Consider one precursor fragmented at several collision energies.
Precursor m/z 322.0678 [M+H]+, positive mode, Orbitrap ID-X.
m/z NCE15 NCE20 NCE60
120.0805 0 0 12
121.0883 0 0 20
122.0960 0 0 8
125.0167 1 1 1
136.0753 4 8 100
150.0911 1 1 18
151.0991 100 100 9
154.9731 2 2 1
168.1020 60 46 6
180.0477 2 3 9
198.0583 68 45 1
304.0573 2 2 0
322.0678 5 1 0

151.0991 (C9H13NO+) dominates at low energy and 136.0753 (C8H10NO+) at high energy.
{"fragments": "198.0583 C9H12NO2S+, 151.0991 C9H13NO+, 150.0911 C9H12NO+, 136.0753 C8H10NO+, 121.0883 C8H11N+, 120.0805 C8H10N+", "formula": "C14H15N3O2S2", "smiles": "c1(C[S+]([O-])c2nc3sccc3[nH]2)ncc(C)c(OC)c1C"}
